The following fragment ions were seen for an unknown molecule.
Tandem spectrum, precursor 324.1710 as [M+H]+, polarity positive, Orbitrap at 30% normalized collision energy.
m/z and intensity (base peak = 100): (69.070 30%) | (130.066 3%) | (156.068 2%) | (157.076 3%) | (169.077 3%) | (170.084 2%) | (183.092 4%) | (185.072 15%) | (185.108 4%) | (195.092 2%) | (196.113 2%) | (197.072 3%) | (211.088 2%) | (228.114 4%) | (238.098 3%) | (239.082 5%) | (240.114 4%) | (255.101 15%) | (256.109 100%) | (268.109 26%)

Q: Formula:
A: C19H21N3O2
Q: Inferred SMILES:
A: C=CC(C)(C)c1[nH]c2ccccc2c1C=C1NC(=O)C(C)NC1=O
Q: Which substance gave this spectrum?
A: neoechinulin A
Q: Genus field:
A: Aspergillus
